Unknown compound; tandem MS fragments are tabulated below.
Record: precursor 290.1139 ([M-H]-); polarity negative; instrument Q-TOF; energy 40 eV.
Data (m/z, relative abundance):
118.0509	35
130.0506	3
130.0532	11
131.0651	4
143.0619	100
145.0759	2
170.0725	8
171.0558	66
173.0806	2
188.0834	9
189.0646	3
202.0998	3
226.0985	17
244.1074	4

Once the [M-H]- adduct is accounted for, M = 290.1139 + 1.0073 = 291.1212 Da.
A 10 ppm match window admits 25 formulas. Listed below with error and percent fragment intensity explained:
C8H18N7O3P +1.0 ppm, 99%
C14H17N3O4 -2.5 ppm, 99%
C12H22NO5P -8.2 ppm, 94%
Rather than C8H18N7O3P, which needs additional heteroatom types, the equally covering C14H17N3O4 is selected (-2.5 ppm, RDBE 8).
Observed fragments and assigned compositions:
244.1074 C13H14N3O2-, loss of formic acid (or H2O + CO) (CH2O2)
226.0985 C13H12N3O-, loss of CH4O3
188.0834 C10H10N3O-, loss of C4H6O3
171.0558 C10H7N2O-, loss of C4H9NO3
170.0725 C10H8N3-, loss of C4H8O4
143.0619 C9H7N2-, loss of C5H9NO4
130.0532 C8H6N2-, loss of C6H10NO4
130.0506 C5H8NO3-, loss of C9H8N2O
118.0509 C4H8NO3-, loss of C10H8N2O
The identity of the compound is CC(O)(CNC(=O)CCc1nc2ccccc2[nH]1)C(=O)O, formula C14H17N3O4.
